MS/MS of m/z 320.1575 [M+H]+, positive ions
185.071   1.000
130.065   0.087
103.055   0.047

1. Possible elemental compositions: C14H20F3N3O2 (-1.7 ppm), C17H19F2N3O (+1.9 ppm), C11H21F4N3O3 (-5.3 ppm), C13H25ClF3NO2 (-7.4 ppm); 29 CHNOPSFCl formulas within 10 ppm
2. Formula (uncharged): C17H19F2N3O
3. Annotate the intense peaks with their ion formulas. 185.071 C11H9N2O+
4. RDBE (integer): 9
5. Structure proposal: Cc1c(-c2ccccc2)n[nH]c1C(=O)N1CCC(F)(F)C(C)C1
6. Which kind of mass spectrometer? Bruker timsTOF Pro 2
7. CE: 40 eV
8. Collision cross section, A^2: 175.6
